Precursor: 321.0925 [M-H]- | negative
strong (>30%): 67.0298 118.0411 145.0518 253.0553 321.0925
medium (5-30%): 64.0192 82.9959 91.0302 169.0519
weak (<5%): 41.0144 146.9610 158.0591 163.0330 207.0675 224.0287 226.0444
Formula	C16H14N6S
Rdbe	13
Smiles	c1cnc2ncnc(NCC(c3ccsc3)n3cccn3)c2c1
Instrument	Orbitrap ID-X, MSn scans merged into one pseudo-MS2
Collision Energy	NCE 20/30/40/60 merged
